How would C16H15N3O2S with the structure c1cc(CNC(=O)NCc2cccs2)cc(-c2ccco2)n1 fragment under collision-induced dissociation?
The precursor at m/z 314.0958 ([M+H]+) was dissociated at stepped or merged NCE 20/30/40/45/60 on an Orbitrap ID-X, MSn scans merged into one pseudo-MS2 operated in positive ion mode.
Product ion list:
Strong (over 30%): 117.0572 [C8H7N+] 130.0651 [C9H8N+] 173.0710 [C10H9N2O+] 201.0659 [C11H9N2O2+] 314.0958 [C16H16N3O2S+]
Medium (5 to 30%): 89.0385 90.0463 91.0541 118.0650 [C8H8N+] 131.0729 [C9H9N+] 159.0678 [C10H9NO+]
Weak (up to 5%): 97.0105 [C5H5S+] 145.0759 [C9H9N2+] 172.0632 [C10H8N2O+] 217.0847 [C11H11N3O2+]
